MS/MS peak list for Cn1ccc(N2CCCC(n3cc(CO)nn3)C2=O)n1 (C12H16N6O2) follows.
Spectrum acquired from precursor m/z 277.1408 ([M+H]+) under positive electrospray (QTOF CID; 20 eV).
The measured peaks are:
'108.0815' '23'
'110.0721' '29' <C5H8N3+>
'150.1036' '100' <C8H12N3+>
'178.0984' '21' <C9H12N3O+>
'179.1056' '15'
'203.1298' '12'
'231.1252' '4'
'277.1416' '13' <C12H17N6O2+>
CCS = 167.4
